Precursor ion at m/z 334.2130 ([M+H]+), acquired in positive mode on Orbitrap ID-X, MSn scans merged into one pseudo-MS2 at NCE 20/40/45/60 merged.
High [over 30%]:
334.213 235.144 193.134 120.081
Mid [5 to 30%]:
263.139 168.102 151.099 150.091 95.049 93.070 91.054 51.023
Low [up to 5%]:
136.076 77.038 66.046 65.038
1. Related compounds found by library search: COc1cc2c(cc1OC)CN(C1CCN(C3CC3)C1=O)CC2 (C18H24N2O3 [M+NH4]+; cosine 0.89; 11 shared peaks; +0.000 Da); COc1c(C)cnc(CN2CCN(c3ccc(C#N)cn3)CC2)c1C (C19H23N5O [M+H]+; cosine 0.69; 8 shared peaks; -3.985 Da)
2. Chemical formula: C18H27N3O3
3. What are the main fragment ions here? 235.144 C13H19N2O2+; 193.134 C11H17N2O+; 120.081 C8H10N+
4. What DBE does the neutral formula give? 7
5. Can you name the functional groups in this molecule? amide; methoxy; tertiary amine; pyridine; morpholine; pyrrolidine
6. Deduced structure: COc1c(C)cnc(CN2CCOC(C(=O)N3CCCC3)C2)c1C
